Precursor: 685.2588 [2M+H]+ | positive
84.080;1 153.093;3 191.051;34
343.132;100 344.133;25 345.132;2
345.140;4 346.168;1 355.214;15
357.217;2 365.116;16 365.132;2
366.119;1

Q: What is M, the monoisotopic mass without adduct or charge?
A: 342.1249
Q: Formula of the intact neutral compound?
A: C15H22N2O5S
Q: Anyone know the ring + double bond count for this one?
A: 6
Q: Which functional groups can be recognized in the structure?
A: lactam; methoxy; sulfonamide; benzene ring
Q: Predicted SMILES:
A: COc1cc(C)c(S(=O)(=O)NC2CCCCNC2=O)cc1OC
Q: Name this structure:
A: 4,5-dimethoxy-2-methyl-N-(2-oxoazepan-3-yl)benzene-1-sulfonamide
Q: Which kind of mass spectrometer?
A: Bruker timsTOF Pro 2
Q: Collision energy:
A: 20 eV
Q: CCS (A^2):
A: 263.6
